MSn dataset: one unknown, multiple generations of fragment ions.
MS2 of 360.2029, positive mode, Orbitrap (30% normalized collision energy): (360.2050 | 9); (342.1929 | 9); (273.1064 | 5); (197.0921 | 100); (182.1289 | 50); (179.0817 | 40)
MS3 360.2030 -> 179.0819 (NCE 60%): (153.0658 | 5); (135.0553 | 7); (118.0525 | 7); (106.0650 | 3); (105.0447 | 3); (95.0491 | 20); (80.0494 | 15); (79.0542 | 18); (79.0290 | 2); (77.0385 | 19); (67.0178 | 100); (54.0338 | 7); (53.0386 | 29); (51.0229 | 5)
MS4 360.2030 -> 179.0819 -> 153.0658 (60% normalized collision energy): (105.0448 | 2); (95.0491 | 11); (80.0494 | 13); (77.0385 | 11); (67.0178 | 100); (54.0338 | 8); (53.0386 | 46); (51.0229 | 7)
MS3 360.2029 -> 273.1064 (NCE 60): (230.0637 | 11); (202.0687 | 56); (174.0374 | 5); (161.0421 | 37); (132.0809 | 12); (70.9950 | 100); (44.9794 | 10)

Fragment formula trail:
C18H26N5O3+ -(C9H15N3O)-> C9H11N2O2+ -(C2H2)-> C7H9N2O2+
1. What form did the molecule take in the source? [M+H]+
2. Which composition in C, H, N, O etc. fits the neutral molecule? C18H25N5O3
3. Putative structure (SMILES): Cc1noc(C2(C)CCN(C(=O)c3n[nH]c4c3CC(C)OC4C)CC2)n1
